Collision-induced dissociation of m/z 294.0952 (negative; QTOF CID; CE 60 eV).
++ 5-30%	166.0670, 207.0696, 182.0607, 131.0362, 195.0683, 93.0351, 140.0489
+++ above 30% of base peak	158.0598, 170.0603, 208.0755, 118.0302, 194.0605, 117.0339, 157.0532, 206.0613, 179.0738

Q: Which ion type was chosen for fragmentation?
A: [M-H]-
Q: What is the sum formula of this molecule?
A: C15H15F2NO3
Q: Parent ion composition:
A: C15H14F2NO3-
Q: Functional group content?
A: carboxylic acid; tertiary amine; benzene ring; piperidine; furan
Q: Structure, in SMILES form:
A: O=C(O)C1CCN(Cc2coc3ccccc23)CC1(F)F
